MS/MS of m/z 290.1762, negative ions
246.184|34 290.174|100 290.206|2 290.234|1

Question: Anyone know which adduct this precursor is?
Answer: [M-H]-
Question: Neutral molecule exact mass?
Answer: 291.1834
Question: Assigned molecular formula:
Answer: C17H25NO3
Question: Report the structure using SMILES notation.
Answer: CC(C)CC(NC(=O)c1ccc(C(C)(C)C)cc1)C(=O)O
Question: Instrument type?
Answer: Orbitrap ID-X
Question: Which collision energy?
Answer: NCE 20
